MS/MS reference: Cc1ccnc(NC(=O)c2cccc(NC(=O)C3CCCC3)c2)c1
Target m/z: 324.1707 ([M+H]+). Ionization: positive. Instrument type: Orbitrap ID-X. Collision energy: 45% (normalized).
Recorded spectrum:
[324.170,8%]|[306.160,30%]|[225.066,5%]|[216.102,100%]|[210.102,5%]
[206.117,4%]|[197.107,12%]|[188.107,3%]|[160.112,2%]|[129.045,7%]
[120.044,4%]|[110.060,72%]|[97.065,5%]|[92.049,3%]|[69.070,7%]
